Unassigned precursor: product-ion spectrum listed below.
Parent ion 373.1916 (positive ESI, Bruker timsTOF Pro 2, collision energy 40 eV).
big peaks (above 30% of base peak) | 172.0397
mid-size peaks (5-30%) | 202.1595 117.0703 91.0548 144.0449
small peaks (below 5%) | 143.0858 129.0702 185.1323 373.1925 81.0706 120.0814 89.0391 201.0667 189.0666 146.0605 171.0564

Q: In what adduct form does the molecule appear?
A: [M+H]+
Q: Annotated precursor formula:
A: C24H25N2O2+
Q: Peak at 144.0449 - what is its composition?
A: C9H6NO+
Q: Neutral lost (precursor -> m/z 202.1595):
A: C10H5NO2
Q: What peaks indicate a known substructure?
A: 91.0548 = benzyl/tropylium
Q: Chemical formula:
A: C24H24N2O2
Q: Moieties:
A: amide, benzene ring, pyridine, pyrrolidine
Q: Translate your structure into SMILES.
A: O=C(c1c[nH]c(=O)c2ccccc12)N1CC(c2ccccc2)C2CCCCC21
